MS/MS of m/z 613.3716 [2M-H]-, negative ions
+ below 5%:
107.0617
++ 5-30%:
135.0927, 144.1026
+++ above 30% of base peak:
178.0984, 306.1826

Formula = C16H25N3O3
Fragments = 306.1826 C16H24N3O3-; 178.0984 C9H12N3O-; 144.1026 C7H14NO2-; 135.0927 C8H11N2-
Groups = carboxylic acid; amide; imidazole
Smiles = C(C)C(CC)(CNC(=O)C1CCc2cnc(C)n2C1)C(=O)O
Instrument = Bruker timsTOF Pro 2
Collision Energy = 60 eV
Ccs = 243.7
